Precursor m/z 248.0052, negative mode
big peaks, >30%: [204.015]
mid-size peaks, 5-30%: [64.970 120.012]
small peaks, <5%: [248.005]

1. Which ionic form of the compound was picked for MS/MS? [M-H]-
2. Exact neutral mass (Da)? 249.0129
3. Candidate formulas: C11H8ClN3S (-1.1 ppm), C9H10ClFNO2P (+1.2 ppm), C8H11NO4S2 (-1.9 ppm), C8H3N5O5 (-3.8 ppm); 15 CHNOPSFCl formulas within 5 ppm
4. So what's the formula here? C8H11NO4S2
5. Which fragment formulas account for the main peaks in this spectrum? 204.015 C7H10NO2S2-; 120.012 C3H6NO2S-; 64.970 HO2S-
6. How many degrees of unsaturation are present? 4
7. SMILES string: S(=O)(=O)(NCCC)c1csc(C(=O)O)c1
8. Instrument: Orbitrap ID-X
9. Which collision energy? 20% (normalized)
